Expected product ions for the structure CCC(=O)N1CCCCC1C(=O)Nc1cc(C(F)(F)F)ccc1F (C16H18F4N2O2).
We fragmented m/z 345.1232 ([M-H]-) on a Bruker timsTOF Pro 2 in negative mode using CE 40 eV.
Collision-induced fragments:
#Product m/z	Abundance	Ion
146.0045	56
156.0266	556
166.0108	174	C8H2F2NO-
175.0253	999
186.0172	319	C8H3F3NO-
269.0902	287	C13H12F3N2O-
305.1108	84	C16H15F2N2O2-
325.1165	77	C16H16F3N2O2-
Ion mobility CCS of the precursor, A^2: 187.3
